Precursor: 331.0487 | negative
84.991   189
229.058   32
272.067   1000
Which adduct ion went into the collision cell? [M-H]-
Composition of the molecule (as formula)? C12H11F3N4O2S
Product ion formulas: 229.058 C10H8F3N2O-, 84.991 CF3O-
Top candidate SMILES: CN(Cc1ccc(OC(F)(F)F)cc1)C(=O)Nc1nncs1
Instrument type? Bruker timsTOF Pro 2
Which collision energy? 40 eV
Collision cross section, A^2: 173.7
